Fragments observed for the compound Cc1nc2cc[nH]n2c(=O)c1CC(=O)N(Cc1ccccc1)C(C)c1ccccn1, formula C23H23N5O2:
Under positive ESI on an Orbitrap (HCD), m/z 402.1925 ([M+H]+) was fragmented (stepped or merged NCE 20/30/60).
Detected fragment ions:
(402.1928,18) [C23H24N5O2+]|(252.1132,21)|(213.1388,100) [C14H17N2+]|(190.0611,33) [C9H8N3O2+]|(162.0662,90) [C8H8N3O+]|(134.0599,12) [C8H8NO+]|(106.0650,48) [C7H8N+]|(91.0540,75) [C7H7+]
